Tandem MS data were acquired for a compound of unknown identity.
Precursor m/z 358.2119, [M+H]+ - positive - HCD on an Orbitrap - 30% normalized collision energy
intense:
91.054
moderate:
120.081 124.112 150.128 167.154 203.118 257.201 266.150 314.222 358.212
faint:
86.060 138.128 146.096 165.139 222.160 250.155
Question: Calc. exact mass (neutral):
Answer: 357.2052
Question: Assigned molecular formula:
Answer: C20H27N3O3
Question: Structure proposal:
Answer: O=C(NCC(=O)N1CC(N2CC3CCCC3C2)C1)OCc1ccccc1
